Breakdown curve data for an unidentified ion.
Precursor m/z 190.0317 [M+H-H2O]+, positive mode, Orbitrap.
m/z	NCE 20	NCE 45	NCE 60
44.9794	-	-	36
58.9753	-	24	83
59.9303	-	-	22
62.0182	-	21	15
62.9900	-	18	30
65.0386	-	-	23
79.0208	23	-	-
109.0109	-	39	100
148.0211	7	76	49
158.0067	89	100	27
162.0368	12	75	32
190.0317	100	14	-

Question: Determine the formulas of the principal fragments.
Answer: 162.0368 C9H8NS+; 148.0211 C8H6NS+
Question: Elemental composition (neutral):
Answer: C10H9NO2S
Question: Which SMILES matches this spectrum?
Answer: O=C(O)CCc1nc2ccccc2s1
